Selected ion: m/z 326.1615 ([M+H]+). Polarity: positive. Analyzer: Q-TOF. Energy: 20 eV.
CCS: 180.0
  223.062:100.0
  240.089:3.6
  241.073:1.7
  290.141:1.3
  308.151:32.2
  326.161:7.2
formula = C17H19N5O2
fragments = 308.151 C17H18N5O+; 240.089 C12H10N5O+; 223.062 C12H7N4O+
smiles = n1ccc(-c2cccnc2)n2ncc(C(=O)NCC(C)(O)CC)c12
name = N-(2-hydroxy-2-methylbutyl)-7-(pyridin-3-yl)pyrazolo[1,5-a]pyrimidine-3-carboxamide
